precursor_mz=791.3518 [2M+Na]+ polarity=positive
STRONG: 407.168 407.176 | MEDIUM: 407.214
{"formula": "C20H24N4O4", "instrument": "Bruker timsTOF Pro 2", "collision_energy": "40 eV", "ccs": "268.8"}
